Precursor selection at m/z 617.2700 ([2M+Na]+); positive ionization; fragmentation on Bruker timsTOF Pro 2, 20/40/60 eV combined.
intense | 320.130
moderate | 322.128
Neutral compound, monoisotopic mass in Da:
297.1399
MolecularFormula:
C15H23NO3S
